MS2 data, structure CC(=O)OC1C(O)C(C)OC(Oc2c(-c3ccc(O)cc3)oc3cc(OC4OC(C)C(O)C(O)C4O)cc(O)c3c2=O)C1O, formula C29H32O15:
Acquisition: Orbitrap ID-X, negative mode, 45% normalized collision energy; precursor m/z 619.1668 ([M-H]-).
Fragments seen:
> 30 % | 283.0234
5–30 % | 285.0389	430.0890
≤ 5 % | 255.0297
